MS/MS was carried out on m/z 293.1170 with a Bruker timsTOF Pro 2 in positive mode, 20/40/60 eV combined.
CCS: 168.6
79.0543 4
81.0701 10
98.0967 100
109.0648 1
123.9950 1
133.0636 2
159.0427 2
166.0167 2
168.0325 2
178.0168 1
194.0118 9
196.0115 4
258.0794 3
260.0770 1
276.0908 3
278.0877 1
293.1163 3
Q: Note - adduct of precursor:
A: [M+H]+
Q: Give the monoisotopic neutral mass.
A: 292.1091
Q: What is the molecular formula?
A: C14H17ClN4O
Q: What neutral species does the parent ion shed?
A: H3N (ammonia) to 276.0908
Q: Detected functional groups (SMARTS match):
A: amide; primary amine; benzene ring; pyrazole; aryl chloride
Q: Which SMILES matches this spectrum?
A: NC1(C(=O)Nc2n[nH]c3c(Cl)cccc23)CCCCC1
